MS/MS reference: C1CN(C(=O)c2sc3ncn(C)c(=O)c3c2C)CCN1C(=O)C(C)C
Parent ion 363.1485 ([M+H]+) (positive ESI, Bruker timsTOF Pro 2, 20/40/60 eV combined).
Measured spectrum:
138.001 51
179.027 99 C8H7N2OS+
207.023 999
209.019 55
293.107 56 C13H17N4O2S+
CCS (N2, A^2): 190.1
